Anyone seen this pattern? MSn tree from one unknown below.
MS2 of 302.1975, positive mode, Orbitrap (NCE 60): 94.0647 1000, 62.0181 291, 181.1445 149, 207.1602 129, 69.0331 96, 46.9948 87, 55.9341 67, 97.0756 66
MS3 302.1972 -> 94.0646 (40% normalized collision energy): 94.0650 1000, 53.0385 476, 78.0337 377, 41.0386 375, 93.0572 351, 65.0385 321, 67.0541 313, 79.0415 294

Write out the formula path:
C16H24N5O+ -(C10H16N4O)-> C6H8N+
Ionization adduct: [M+H]+. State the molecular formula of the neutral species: C16H23N5O. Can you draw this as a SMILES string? CC(C(=O)Nc1n[nH]c(CCC2CCCC2)n1)n1cccc1.
